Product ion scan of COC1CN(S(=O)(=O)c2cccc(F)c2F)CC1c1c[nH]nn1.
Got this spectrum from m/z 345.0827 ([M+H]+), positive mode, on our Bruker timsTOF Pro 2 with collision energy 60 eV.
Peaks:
1) m=107.061 i=100
2) m=80.050 i=76
3) m=113.020 i=35 "C6H3F2+"
4) m=135.067 i=8 "C6H7N4+"
5) m=141.027 i=6
6) m=79.042 i=5
CCS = 172.9
